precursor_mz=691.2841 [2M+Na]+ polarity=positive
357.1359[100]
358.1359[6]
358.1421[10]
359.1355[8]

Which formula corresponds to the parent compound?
C16H22N4O2S
Major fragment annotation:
357.1359 C16H22N4NaO2S+
Which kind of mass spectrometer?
Bruker timsTOF Pro 2
Which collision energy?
20/40/60 eV combined
Collision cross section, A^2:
252.9
